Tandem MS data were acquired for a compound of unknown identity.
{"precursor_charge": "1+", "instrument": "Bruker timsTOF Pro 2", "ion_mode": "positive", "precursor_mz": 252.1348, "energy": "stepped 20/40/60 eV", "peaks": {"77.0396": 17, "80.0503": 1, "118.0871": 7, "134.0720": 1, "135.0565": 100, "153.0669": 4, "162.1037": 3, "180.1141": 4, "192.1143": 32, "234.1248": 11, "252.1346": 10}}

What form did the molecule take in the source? [M+H]+. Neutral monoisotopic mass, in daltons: 251.1270. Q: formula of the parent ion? C12H18N3O3+. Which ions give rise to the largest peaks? 234.1248 C12H16N3O2+; 192.1143 C10H14N3O+; 135.0565 C7H7N2O+. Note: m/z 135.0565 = C7H7N2O+. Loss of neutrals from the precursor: H2O (water) to 234.1248, C2H4O2 (acetic acid) to 192.1143. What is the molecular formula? C12H17N3O3. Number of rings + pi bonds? 6. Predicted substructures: carboxylic acid; amide; pyrazole. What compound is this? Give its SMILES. CCN(CCC(=O)O)C(=O)c1cc(C2CC2)[nH]n1. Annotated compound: 3-[1-(5-cyclopropyl-1H-pyrazol-3-yl)-N-ethylformamido]propanoic acid.
